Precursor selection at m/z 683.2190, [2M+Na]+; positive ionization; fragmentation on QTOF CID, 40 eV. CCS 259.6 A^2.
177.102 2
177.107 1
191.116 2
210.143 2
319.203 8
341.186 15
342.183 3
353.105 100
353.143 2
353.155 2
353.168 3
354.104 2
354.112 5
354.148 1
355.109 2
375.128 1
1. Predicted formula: C16H18N4O2S
2. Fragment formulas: 353.105 C16H18N4NaO2S+
3. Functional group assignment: methoxy; thioether; benzene ring
4. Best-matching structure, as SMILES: O(C)c1cccc(-c2cnc(CSc3nnc(C)n3CC)o2)c1
5. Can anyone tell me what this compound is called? 4-ethyl-3-({[5-(3-methoxyphenyl)-1,3-oxazol-2-yl]methyl}sulfanyl)-5-methyl-4H-1,2,4-triazole
